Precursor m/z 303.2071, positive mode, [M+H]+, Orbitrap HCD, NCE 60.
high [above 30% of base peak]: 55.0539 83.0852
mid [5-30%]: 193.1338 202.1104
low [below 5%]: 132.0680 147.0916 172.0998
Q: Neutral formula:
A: C18H26N2O2
Q: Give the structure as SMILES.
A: Cc1ccc(N2CCOCC2)c(NC(=O)C2CCCCC2)c1
